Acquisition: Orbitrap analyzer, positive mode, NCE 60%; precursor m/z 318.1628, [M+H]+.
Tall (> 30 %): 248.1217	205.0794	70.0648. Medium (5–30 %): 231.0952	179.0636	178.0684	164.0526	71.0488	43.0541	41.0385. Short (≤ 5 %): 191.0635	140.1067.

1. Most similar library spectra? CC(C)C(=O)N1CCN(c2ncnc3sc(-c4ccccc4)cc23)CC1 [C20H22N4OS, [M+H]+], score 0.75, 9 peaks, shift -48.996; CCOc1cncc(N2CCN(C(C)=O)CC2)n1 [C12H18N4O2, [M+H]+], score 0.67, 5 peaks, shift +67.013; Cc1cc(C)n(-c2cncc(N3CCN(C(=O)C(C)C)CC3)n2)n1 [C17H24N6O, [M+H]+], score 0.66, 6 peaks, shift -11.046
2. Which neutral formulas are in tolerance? C16H25ClFNO2 (-0.8 ppm), C17H23N3OS (-2.1 ppm), C11H22F3N3O4 (-2.3 ppm), C9H22ClF2N7O (+4.0 ppm), C8H22F2N7O2P (+4.6 ppm); 16 CHNOPSFCl formulas within 5 ppm
3. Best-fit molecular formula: C17H23N3OS
4. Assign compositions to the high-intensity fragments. 248.1217 C13H18N3S+; 205.0794 C11H13N2S+; 179.0636 C9H11N2S+; 70.0648 C4H8N+; 43.0541 C3H7+
5. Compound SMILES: CCCC(=O)N1CCN(c2nc3cc(C)cc(C)c3s2)CC1
